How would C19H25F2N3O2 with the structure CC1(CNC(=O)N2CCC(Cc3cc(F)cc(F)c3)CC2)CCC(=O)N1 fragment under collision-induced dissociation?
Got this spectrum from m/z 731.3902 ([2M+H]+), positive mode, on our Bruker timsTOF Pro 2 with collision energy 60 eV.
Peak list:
112.0764[62] "C6H10NO+"|193.0827[48] "C12H11F2+"|212.1251[765] "C12H16F2N+"|238.1041[999] "C13H14F2NO+"|366.1991[145] "C19H26F2N3O2+"
